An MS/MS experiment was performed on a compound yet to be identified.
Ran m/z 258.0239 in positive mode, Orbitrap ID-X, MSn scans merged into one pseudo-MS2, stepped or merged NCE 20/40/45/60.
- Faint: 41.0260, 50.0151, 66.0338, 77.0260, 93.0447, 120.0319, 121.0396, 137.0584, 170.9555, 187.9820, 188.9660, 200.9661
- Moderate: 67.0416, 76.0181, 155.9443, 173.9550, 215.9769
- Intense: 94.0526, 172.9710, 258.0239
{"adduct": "[M+H]+", "formula": "C9H12BrN3O", "smiles": "CC(C)NC(=O)c1cc(N)ncc1Br"}
